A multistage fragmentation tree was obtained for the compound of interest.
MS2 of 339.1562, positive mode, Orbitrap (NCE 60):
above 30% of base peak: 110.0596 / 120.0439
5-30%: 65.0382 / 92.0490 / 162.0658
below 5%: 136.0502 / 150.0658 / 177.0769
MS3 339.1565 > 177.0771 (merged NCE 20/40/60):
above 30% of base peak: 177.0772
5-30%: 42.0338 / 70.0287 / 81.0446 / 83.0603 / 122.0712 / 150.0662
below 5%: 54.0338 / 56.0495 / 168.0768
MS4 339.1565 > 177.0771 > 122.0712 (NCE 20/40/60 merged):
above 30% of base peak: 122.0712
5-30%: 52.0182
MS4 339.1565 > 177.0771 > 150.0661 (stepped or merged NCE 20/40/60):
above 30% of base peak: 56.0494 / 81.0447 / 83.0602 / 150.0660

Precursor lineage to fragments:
C17H19N6O2+ -(C9H10N2O)-> C8H9N4O+ -(C2HNO)-> C6H8N3+
C17H19N6O2+ -(C9H10N2O)-> C8H9N4O+ -(CHN)-> C7H8N3O+
What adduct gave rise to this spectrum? [M+H]+. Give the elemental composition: C17H18N6O2. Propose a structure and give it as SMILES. Cc1noc2ncnc(N3CCN(C(=O)Cc4ccccn4)CC3)c12.
